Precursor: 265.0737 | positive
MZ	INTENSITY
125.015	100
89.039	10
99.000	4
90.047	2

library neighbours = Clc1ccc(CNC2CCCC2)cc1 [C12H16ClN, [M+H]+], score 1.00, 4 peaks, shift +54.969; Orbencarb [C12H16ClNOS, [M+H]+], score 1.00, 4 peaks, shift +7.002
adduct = [M+H]+
candidate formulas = C13H13ClN2O2 (-0.5 ppm), C8H14Cl2N6 (+2.7 ppm), C6H13ClN8S (-3.1 ppm), C11H17FO2S2 (+3.9 ppm), C8H16ClF3N2S (-4.0 ppm); 17 CHNOPSFCl formulas within 5 ppm
formula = C13H13ClN2O2
fragments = 125.015 C7H6Cl+, 89.039 C7H5+
diagnostic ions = 125.015 = chlorobenzyl
smiles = Cc1nn(Cc2ccc(Cl)cc2)c(C)c1C(=O)O
instrument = Orbitrap ID-X
collision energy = NCE 60%
